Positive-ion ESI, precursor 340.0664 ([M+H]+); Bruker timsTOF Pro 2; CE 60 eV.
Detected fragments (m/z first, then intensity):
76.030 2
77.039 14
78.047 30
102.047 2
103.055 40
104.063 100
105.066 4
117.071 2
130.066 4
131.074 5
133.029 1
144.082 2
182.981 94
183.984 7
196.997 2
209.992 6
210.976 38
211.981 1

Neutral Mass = 339.0582
Precursor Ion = C14H19BrN3O2+
Diagnostic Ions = 77.039 = phenyl
Formula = C14H18BrN3O2
Rdbe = 7
Smiles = Cc1cc(C(=O)NC2CCN(C(N)=O)C2)c(C)cc1Br
